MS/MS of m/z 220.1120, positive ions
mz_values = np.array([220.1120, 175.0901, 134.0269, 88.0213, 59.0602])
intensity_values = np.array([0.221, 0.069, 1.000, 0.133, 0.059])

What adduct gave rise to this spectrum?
[M+H]+
What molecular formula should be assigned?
C8H17N3O2S
Can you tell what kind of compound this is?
Organic acids and derivatives / Carboxylic acids and derivatives
Structure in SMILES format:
CC(N)=NCCSCCC(N)C(=O)O
Which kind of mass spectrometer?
Orbitrap ID-X
CE:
NCE 20
